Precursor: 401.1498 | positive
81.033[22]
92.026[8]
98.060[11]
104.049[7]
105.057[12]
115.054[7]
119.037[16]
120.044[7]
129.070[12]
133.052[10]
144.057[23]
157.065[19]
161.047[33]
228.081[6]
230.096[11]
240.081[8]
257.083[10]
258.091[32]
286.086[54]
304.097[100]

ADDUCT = [M+H]+
NEUTRAL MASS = 400.1423
FORMULA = C24H20N2O4
GROUPS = amide; benzene ring; furan
SMILES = O=C(COc1ccc2ccccc2c1)Nc1ccccc1C(=O)NCc1ccco1
INSTRUMENT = Orbitrap ID-X, MSn scans merged into one pseudo-MS2
COLLISION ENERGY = merged NCE 15/20/40/60
